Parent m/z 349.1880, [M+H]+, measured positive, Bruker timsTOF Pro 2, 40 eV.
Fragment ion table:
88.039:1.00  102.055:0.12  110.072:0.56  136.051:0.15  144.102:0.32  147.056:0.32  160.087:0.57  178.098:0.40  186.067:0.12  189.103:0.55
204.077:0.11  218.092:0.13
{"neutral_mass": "348.1798", "fragments": "160.087 C9H10N3+, 110.072 C5H8N3+, 88.039 C3H6NO2+", "formula": "C17H24N4O4", "smiles": "COC(=O)NC(CC(C)C)C(=O)Nc1ccc(NC(=O)C2CC2)nc1"}
